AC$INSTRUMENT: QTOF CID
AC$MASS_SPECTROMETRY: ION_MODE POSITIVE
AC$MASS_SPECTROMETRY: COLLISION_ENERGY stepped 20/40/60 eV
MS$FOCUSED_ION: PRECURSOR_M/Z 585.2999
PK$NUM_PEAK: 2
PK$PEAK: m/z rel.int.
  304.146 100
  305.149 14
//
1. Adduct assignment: [2M+Na]+
2. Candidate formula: C14H23N3OS
3. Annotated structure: CCc1cnc(CCNC(=O)N2CCCCCC2)s1
